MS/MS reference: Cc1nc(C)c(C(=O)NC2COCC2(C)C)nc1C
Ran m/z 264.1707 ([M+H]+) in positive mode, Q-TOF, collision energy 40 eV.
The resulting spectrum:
mz = [80.050, 121.077, 123.092, 136.100, 148.088, 149.071, 191.106, 264.171]
intensity = [100, 66, 37, 5, 6, 36, 8, 13]
CCS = 170.7
